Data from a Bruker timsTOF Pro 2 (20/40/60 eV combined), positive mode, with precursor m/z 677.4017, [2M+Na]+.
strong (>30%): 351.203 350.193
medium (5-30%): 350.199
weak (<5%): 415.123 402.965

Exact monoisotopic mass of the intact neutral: 327.2059
What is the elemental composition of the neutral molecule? C18H25N5O
